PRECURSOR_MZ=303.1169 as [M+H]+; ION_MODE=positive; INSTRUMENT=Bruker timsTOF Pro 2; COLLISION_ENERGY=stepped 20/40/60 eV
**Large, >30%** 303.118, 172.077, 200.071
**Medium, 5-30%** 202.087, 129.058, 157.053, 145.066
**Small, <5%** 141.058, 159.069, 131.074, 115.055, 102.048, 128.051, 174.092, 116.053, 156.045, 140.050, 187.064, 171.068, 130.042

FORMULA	C16H18N2O2S
SMILES	COc1ccc2cc(C(=O)N3CCSCC3)c(C)nc2c1
NAME	7-methoxy-2-methyl-3-(thiomorpholine-4-carbonyl)quinoline
